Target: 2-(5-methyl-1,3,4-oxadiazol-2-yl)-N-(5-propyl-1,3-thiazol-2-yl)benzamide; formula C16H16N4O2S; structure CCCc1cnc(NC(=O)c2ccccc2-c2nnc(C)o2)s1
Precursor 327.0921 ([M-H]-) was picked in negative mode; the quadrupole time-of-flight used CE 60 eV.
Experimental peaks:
83.9913	36	C3H2NS-
91.0302	3
102.0351	53	C7H4N-
107.0625	8
111.0023	100	C4H3N2S-
140.0410	15	C6H8N2S-
145.0409	24	C8H5N2O-
170.0363	45	C9H4N3O-
184.0520	2	C10H6N3O-
Ion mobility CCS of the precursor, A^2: 179.2
